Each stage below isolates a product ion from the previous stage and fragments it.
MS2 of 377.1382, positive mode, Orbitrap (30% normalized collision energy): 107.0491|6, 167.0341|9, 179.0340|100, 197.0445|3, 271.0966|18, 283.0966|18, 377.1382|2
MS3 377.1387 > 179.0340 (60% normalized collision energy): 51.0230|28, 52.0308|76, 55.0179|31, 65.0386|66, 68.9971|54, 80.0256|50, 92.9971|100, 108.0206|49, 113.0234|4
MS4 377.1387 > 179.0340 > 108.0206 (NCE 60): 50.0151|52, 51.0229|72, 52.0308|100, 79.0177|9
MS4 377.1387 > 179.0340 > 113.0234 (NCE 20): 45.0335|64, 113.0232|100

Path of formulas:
C23H21O5+ -(C14H14O)-> C9H7O4+ -(C3H3O2)-> C6H4O2+
ADDUCT	[M+H]+
FORMULA	C23H20O5
SMILES	COc1cc(O)c(Cc2ccccc2O)c(O)c1C(=O)C=Cc1ccccc1
